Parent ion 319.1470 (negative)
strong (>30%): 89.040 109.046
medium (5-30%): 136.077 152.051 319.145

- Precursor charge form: [M-H]-
- Formulas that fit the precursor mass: C17H21FN2O3 (+2.0 ppm), C15H26FO4P (-3.1 ppm), C13H25F4O2P (+4.5 ppm), C17H21F5 (-6.5 ppm); 33 CHNOPSFCl formulas within 10 ppm
- What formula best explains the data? C17H21FN2O3
- 2D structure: Cc1c(F)cccc1C(=O)NC1CCC(=O)NC1C1CCCO1
- Instrument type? Bruker timsTOF Pro 2
- Energy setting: 40 eV
- Collision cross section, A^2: 176.7
